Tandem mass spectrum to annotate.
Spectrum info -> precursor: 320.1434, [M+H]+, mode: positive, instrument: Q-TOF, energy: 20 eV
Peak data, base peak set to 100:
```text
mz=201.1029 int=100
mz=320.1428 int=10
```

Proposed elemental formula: C16H21N3O2S
Propose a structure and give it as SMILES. COc1ccc(C(NC(=O)CCSC)c2nccn2C)cc1
What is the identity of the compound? N-[(4-methoxyphenyl)(1-methyl-1H-imidazol-2-yl)methyl]-3-(methylsulfanyl)propanamide
